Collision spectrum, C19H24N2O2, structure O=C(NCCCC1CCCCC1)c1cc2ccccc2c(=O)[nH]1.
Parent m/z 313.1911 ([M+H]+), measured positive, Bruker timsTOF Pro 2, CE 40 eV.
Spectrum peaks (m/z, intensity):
89.0392 / 8; 117.0339 / 3; 144.0455 / 100 (C9H6NO+); 162.0557 / 5; 172.0405 / 11 (C10H6NO2+)
